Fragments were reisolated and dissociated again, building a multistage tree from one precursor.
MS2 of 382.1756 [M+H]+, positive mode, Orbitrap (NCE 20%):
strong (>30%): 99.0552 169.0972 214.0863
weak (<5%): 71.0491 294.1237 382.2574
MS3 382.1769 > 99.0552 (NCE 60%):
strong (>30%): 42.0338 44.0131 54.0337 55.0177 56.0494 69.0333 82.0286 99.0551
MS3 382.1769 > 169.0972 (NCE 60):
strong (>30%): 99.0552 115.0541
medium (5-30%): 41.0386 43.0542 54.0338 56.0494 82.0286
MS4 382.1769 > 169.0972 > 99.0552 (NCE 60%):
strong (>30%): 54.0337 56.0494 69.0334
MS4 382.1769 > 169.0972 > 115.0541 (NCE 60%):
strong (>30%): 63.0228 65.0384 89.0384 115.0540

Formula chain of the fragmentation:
C21H24N3O4+ -(C17H17NO3)-> C4H7N2O+
C21H24N3O4+ -(C13H11NO2)-> C8H13N2O2+ -(C4H6O)-> C4H7N2O+
1. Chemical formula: C21H23N3O4
2. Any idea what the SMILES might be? COc1cc2c(cc1NC(=O)CC(C)=NNC(=O)C(C)C)oc1ccccc12
3. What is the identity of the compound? 3-(isobutyrylhydrazono)-N-(2-methoxydibenzo[b,d]furan-3-yl)butanamide
